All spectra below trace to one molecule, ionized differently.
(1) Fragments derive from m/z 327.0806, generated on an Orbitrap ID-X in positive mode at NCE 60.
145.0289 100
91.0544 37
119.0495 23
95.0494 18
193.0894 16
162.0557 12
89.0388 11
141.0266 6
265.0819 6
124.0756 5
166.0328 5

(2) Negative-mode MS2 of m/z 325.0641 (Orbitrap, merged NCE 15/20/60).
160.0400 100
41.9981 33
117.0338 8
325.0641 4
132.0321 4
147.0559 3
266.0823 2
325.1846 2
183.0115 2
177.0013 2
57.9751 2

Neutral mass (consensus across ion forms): 326.0733 from 327.0806 as [M+H]+; 326.0714 from 325.0641 as [M-H]-
{"formula": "C17H14N2O3S", "fragments": "from the [M+H]+ precursor, 162.0557 C9H8NO2+; 145.0289 C9H5O2+; 119.0495 C8H7O+; 95.0494 C6H7O+; 91.0544 C7H7+", "name": "N-[(3-methoxyphenyl)carbamothioyl]-1-benzofuran-2-carboxamide", "smiles": "COc1cccc(NC(=S)NC(=O)c2cc3ccccc3o2)c1"}
